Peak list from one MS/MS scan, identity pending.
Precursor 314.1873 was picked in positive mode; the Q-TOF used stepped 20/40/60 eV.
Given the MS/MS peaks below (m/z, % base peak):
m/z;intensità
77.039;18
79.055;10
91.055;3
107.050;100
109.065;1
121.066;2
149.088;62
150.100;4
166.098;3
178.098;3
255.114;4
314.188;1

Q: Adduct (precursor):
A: [M+H]+
Q: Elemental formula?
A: C18H23N3O2
Q: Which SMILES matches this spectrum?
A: c1(OC(C)C)ccccc1CNC(=O)c1cc(C2CC2)n(C)n1
